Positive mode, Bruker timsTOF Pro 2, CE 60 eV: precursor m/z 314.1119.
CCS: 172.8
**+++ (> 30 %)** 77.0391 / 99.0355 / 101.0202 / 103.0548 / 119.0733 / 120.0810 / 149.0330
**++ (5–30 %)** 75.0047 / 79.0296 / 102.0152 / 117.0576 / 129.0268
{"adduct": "[M+H]+", "formula": "C14H14F3N3O2", "fragments": "149.0330 C5H4F3N2+, 120.0810 C8H10N+, 103.0548 C8H7+, 99.0355 C4H4FN2+, 77.0391 C6H5+", "smiles": "O=C(Cn1ccc(C(F)(F)F)n1)Nc1ccc(CCO)cc1"}
